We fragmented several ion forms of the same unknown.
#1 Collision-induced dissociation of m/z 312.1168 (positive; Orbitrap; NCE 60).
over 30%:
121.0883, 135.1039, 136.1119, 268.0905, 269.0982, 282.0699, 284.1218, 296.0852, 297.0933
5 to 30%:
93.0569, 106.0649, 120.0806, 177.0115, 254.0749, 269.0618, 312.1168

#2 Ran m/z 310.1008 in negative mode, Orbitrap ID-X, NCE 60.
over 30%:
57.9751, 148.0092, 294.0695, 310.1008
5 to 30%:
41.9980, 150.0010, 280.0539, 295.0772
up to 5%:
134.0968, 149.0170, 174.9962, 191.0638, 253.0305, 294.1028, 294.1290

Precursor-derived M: 311.1095 from 312.1168 as [M+H]+, 311.1081 from 310.1008 as [M-H]-.
1. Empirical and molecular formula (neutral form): C17H17N3OS
2. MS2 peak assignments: from the [M+H]+ precursor, 296.0852 C16H14N3OS+; 284.1218 C16H18N3S+; 282.0699 C15H12N3OS+; 136.1119 C9H14N+; 121.0883 C8H11N+
3. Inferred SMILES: CC(C)(C)c1cc(C(=O)Nc2nc3ccccc3s2)ccn1
